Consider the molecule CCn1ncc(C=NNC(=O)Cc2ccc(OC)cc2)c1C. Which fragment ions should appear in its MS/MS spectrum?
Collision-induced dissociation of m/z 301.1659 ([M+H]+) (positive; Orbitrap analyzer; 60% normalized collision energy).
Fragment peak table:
Big peaks (>30%)	108.055 [C5H6N3+], 111.091 [C6H11N2+], 121.065 [C8H9O+]
Mid-size peaks (5-30%)	54.034, 79.041 [C5H5N+], 81.044 [C4H5N2+], 83.060 [C4H7N2+], 109.065 [C7H9O+], 119.060 [C7H7N2+], 136.076 [C8H10NO+], 136.087 [C7H10N3+], 153.113 [C7H13N4+]
Small peaks (<5%)	68.049, 80.049 [C5H6N+], 82.065, 91.054 [C7H7+], 92.049 [C6H6N+], 95.060 [C5H7N2+], 96.044, 133.052 [C8H7NO+]
